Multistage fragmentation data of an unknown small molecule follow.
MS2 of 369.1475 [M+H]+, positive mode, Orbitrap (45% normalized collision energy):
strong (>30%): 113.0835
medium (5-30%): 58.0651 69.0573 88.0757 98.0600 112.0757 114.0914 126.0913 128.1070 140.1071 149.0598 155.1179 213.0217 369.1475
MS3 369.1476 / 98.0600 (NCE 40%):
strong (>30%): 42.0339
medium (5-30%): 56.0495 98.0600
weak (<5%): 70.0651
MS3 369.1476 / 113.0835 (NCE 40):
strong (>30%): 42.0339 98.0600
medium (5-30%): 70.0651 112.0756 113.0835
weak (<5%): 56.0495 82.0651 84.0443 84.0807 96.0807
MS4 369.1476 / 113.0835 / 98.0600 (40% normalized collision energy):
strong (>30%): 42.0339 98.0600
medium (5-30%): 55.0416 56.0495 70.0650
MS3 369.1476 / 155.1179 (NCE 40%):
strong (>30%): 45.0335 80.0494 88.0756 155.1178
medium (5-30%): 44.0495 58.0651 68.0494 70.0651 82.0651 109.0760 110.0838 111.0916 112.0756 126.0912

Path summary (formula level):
C17H25N2O5S+, minus C12H17NO4S gives C5H8NO+
C17H25N2O5S+, minus C11H14NO4S gives C6H11NO+, minus CH3 gives C5H8NO+
C17H25N2O5S+, minus C9H10O4S gives C8H15N2O+
1. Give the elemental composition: C17H24N2O5S
2. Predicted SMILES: Cc1cc(S(=O)(=O)N2CCC3OCCN(C)C3C2)cc(C(=O)O)c1C
